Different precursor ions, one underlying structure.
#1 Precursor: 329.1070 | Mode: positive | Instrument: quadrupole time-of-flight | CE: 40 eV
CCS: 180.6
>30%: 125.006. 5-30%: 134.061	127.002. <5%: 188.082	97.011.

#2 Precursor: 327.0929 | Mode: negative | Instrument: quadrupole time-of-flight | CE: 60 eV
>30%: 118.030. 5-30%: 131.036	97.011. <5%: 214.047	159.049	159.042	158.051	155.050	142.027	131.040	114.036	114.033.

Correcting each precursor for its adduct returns 328.0997 from 329.1070 as [M+H]+; 328.1002 from 327.0929 as [M-H]-.
Question: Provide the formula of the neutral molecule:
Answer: C16H16N4O2S
Question: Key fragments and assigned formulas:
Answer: from the [M-H]- precursor, 97.011 C5H5S-
Question: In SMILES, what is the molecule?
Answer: COc1ccc(-c2nc(CNC(=O)c3ccc(C)s3)n[nH]2)cc1
